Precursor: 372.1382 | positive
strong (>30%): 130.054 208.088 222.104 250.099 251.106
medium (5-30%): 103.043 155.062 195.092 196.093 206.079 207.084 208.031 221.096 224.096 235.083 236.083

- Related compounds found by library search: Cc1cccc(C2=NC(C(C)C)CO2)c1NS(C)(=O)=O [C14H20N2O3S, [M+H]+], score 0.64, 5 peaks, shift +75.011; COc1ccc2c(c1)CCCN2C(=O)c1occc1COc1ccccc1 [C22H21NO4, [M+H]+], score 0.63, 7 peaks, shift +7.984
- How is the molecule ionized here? [M+H]+
- Exact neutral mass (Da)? 371.1304
- Neutral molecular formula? C19H21N3O3S
- Determine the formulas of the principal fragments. 250.099 C15H12N3O+; 222.104 C14H12N3+; 130.054 C8H6N2+
- Give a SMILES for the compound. Cc1cc(Nc2ncnc3ccc(S(C)(=O)=O)cc23)ccc1OC(C)C
- Instrument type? Bruker timsTOF Pro 2
- Which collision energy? 60 eV
- Collision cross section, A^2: 201.6
